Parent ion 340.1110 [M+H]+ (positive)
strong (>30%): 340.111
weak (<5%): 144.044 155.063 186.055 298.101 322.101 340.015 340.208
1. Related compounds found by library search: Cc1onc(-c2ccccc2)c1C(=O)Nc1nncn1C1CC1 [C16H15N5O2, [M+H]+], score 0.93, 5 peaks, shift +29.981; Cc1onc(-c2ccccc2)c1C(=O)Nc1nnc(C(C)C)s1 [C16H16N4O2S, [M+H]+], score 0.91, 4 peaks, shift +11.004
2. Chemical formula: C18H17N3O2S
3. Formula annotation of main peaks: 186.055 C11H8NO2+, 144.044 C9H6NO+
4. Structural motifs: amide, benzene ring, thiazole
5. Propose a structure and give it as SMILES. C1CCCc2sc(NC(=O)c3c(-c4ccccc4)noc3C)nc21
6. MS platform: Orbitrap ID-X
7. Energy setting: NCE 15%
